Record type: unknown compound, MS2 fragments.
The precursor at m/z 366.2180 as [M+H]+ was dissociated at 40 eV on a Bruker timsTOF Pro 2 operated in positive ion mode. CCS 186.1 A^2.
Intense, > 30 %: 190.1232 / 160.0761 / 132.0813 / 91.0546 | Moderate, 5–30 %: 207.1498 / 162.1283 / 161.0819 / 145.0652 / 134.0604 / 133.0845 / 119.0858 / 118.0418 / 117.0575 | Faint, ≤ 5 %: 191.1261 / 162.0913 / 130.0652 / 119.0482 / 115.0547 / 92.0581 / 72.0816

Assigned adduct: [M+H]+. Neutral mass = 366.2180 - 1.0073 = 365.2107 Da.
34 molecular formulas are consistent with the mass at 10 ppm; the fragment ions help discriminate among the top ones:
C22H27N3O2 +1.1 ppm, 94%
C19H28FN3O3 -2.0 ppm, 94%
C15H24FN9O +5.3 ppm, 94%
C19H31N3O2S -8.1 ppm, 94%
Candidate C22H27N3O2 preferred (+1.1 ppm, RDBE 11); candidates such as C19H28FN3O3 achieve the same coverage only with more heteroatom kinds.
Peak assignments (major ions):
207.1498 C12H19N2O+, loss of C10H9NO
190.1232 C12H16NO+, loss of C10H12N2O
160.0761 C10H10NO+, loss of C12H18N2O
132.0813 C9H10N+, loss of C13H18N2O2
91.0546 C7H7+, loss of C15H21N3O2; benzyl/tropylium
Cleavage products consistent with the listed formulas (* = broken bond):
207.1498 *NCc1ccc(C(=O)N(CC)CC)cc1
190.1232 *Cc1ccc(C(=O)N(CC)CC)cc1
160.0761 *C(=O)C1CCCc2cccnc21
132.0813 *C1CCCc2cccnc21
Record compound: N-{[4-(diethylcarbamoyl)phenyl]methyl}-5,6,7,8-tetrahydroquinoline-8-carboxamide [C22H27N3O2] CCN(CC)C(=O)c1ccc(CNC(=O)C2CCCc3cccnc32)cc1
Can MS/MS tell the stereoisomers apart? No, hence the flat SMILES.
